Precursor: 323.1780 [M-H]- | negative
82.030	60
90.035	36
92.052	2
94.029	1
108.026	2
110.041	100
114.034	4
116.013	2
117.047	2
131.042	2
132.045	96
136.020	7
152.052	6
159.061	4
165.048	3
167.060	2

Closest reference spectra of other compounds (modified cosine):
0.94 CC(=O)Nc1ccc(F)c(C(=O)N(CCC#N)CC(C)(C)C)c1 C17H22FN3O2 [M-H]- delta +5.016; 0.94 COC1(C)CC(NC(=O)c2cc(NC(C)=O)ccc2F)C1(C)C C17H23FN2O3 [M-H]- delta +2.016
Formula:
C17H25FN2O3
Functional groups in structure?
amide, alcohol, benzene ring, aryl fluoride
Molecular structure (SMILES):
O=C(C)Nc1ccc(F)c(C(=O)NCC(C)(O)CCC(C)C)c1
MS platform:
Bruker timsTOF Pro 2
Which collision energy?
60 eV
CCS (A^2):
180.7
